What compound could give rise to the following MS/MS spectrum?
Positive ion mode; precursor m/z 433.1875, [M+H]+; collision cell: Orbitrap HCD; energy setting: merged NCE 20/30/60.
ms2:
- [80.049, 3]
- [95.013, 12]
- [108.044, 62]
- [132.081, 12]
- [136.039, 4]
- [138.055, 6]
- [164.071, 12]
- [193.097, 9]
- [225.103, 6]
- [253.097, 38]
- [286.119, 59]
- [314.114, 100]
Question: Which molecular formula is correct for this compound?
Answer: C24H24N4O4
Question: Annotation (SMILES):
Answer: O=C(c1ccco1)N1CCN(C(=O)c2cccn2CC(=O)N2CCc3ccccc32)CC1
